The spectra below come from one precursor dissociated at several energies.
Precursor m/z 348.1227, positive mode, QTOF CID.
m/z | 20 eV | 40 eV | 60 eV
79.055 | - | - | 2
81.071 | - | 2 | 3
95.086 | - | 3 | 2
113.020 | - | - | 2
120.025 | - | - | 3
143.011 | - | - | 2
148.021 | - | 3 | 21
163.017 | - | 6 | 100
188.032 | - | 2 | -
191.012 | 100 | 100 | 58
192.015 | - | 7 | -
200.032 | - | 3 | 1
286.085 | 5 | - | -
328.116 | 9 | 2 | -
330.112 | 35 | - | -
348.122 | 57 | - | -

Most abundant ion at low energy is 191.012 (C8H3F4O+); at high energy it is 163.017 (C7H3F4+).
adduct	[M+H]+
formula	C16H17F4NO3
smiles	O=C(O)CC1CCCN(C(=O)c2ccc(F)cc2C(F)(F)F)CC1
name	2-{1-[4-fluoro-2-(trifluoromethyl)benzoyl]azepan-4-yl}acetic acid
